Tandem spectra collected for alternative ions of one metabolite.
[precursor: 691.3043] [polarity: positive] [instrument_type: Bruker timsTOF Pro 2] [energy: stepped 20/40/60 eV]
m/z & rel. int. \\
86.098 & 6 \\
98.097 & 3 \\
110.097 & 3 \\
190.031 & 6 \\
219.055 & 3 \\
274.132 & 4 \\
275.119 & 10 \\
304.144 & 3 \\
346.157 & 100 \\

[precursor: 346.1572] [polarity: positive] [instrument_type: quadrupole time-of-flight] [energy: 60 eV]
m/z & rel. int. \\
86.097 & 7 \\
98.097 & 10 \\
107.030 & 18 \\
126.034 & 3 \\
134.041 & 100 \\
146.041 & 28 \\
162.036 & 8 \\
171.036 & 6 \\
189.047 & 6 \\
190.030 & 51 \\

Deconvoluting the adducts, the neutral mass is 345.1485 from 691.3043 as [2M+H]+; 345.1499 from 346.1572 as [M+H]+.
{"formula": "C18H20FN3O3", "fragments": "from the [2M+H]+ precursor, 346.157 C18H21FN3O3+", "smiles": "O=C1CCN(C(=O)c2cc3cc(F)ccc3nc2O)CCCCCN1"}
